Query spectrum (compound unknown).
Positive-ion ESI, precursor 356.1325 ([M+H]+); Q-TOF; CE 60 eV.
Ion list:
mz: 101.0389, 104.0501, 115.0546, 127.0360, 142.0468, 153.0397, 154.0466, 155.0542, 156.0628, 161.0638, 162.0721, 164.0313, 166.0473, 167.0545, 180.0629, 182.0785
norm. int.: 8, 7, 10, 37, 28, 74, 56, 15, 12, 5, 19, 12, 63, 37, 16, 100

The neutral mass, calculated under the [M+H]+ assumption, is 356.1325 - 1.0073 = 355.1252 Da.
Elemental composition C18H15F2N5O (+2.1 ppm, RDBE 13), picked from 75 formulas within 10 ppm.
Fragment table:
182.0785 C10H10F2N+, loss of C8H6N4O
166.0473 C9H6F2N+, loss of C9H10N4O
154.0466 C8H6F2N+, loss of C10H10N4O
153.0397 C8H5F2N+, loss of C10H11N4O
127.0360 C7H5F2+, loss of C11H11N5O
Structural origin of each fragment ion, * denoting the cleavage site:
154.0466 *N1CCc2c(F)cc(F)cc21
153.0397 *N1CCc2c(F)cc(F)cc21
127.0360 *Cc1c(*)cc(F)cc1F
Name: 1-(4,6-difluoro-2,3-dihydro-1H-indol-1-yl)-2-(5-phenyl-2H-1,2,3,4-tetrazol-2-yl)propan-1-one; Formula: C18H15F2N5O; SMILES: CC(C(=O)N1CCc2c(F)cc(F)cc21)n1nnc(-c2ccccc2)n1
